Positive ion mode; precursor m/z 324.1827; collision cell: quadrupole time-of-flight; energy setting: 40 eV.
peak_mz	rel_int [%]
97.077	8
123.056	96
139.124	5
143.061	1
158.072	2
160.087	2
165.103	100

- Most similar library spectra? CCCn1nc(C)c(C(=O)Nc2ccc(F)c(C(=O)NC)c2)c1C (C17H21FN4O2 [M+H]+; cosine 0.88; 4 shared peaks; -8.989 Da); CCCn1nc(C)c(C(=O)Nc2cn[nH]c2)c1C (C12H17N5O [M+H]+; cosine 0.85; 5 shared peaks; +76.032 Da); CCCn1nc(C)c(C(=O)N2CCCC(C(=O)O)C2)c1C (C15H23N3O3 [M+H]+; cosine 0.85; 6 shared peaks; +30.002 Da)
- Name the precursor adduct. [M+H]+
- Monoisotopic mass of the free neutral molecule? 323.1746
- Formulas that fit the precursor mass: C15H22FN5O2 (-1.0 ppm), C18H21N5O (+2.5 ppm), C14H29NO5S (-3.8 ppm), C15H27F2NO2S (+7.3 ppm); 22 CHNOPSFCl formulas within 10 ppm
- Formula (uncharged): C18H21N5O
- Determine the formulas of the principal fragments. 165.103 C9H13N2O+, 123.056 C6H7N2O+, 97.077 C5H9N2+
- Common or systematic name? 3,5-dimethyl-1-propyl-N-[3-(1H-pyrazol-5-yl)phenyl]-1H-pyrazole-4-carboxamide
- Please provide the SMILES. n1ccc(-c2cccc(NC(=O)c3c(C)nn(CCC)c3C)c2)[nH]1
